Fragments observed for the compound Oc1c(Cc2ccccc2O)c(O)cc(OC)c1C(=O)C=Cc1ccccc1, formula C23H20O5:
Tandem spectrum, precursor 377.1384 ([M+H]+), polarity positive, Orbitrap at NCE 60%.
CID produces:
strong (>30%): 179.0340 [C9H7O4+]
medium (5-30%): 107.0489 [C7H7O+] 113.0231 151.0388 [C8H7O3+] 167.0339 [C8H7O4+]
weak (<5%): 79.0540 [C6H7+] 91.0540 [C7H7+] 95.0489 [C6H7O+] 131.0489 [C9H7O+] 197.0445
